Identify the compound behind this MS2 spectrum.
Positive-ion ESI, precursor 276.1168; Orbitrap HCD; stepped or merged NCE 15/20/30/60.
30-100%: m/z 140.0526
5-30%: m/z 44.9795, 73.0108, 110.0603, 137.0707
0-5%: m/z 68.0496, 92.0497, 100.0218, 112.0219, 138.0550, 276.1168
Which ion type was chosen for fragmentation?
[M+H]+
Exact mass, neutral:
275.1092
Parent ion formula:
C14H18N3OS+
Main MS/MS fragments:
140.0526 C7H10NS+, 137.0707 C7H9N2O+, 100.0218 C4H6NS+, 68.0496 C4H6N+
Looking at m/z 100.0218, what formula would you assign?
C4H6NS+
If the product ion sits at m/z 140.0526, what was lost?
C7H8N2O
Formula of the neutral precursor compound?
C14H17N3OS
Total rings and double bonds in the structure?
8
Which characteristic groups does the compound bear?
amide, pyridine, thiazole
2D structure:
c1(C)cccc(C(=O)NC(C)(C)c2nc(C)cs2)n1
